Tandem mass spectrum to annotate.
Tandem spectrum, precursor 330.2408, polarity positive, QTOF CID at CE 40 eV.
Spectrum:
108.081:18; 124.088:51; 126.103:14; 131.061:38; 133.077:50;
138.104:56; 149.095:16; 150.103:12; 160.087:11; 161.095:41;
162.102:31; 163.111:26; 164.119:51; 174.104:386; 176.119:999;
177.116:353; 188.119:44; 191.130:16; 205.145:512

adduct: [M+H]+
precursor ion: C17H28N7+
fragments: 205.145 C11H17N4+, 177.116 C9H13N4+, 176.119 C10H14N3+, 174.104 C10H12N3+, 164.119 C9H14N3+, 138.104 C7H12N3+, 133.077 C8H9N2+, 124.088 C6H10N3+
formula: C17H27N7
groups: tertiary amine; aniline nitrogen; pyrrolidine
smiles: CC(C)c1nnc(CN2CCCC2c2ccc(N(C)C)nn2)n1C
